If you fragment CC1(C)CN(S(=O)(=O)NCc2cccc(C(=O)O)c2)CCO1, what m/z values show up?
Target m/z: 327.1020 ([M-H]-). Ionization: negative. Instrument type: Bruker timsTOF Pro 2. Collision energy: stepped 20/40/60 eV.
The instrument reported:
327.102   9 "C14H19N2O5S-"
230.013   3
212.002   100 "C8H6NO4S-"
193.066   43
168.012   10 "C7H6NO2S-"
141.002   18
120.045   2 "C7H6NO-"
104.051   7 "C7H6N-"
78.974   8 "HNO2S-"
77.966   6 "NO2S-"
77.039   2 "C6H5-"
63.963   3 "O2S-"
CCS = 174.2
